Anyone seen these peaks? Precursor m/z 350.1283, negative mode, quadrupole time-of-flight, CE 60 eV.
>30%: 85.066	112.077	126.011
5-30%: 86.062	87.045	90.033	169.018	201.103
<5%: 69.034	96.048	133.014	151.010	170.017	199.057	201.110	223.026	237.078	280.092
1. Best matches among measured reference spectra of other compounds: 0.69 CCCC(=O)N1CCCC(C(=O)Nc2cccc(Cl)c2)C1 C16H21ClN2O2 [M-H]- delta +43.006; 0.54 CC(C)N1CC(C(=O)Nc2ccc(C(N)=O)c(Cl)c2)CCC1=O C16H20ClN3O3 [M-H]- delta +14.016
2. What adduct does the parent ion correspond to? [M-H]-
3. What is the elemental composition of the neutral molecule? C17H22ClN3O3
4. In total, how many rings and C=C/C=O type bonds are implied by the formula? 8
5. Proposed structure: CC(C)C(=O)N1CCCC(C(=O)Nc2ccc(Cl)c(C(N)=O)c2)C1
